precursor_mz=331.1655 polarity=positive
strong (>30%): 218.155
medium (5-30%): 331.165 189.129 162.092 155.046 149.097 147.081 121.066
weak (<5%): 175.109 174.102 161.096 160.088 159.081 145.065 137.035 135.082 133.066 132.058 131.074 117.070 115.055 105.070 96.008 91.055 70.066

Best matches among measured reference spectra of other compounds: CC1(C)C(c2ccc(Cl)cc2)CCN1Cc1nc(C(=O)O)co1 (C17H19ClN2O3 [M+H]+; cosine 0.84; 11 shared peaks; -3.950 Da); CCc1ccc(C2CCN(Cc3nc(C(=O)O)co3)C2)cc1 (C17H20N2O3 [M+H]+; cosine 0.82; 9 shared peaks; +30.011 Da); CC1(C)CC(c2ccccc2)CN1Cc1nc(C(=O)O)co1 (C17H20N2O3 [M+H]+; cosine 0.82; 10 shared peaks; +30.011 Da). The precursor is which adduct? [M+H]+. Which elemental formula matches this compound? C18H22N2O4. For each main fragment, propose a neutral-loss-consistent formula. 218.155 C14H20NO+; 189.129 C13H17O+; 147.081 C10H11O+. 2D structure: COc1cccc(C2CCN(Cc3nc(C(=O)O)co3)C2(C)C)c1. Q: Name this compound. 2-{[3-(3-methoxyphenyl)-2,2-dimethylpyrrolidin-1-yl]methyl}-1,3-oxazole-4-carboxylic acid. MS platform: Bruker timsTOF Pro 2. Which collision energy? 20/40/60 eV combined. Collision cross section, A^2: 183.2.
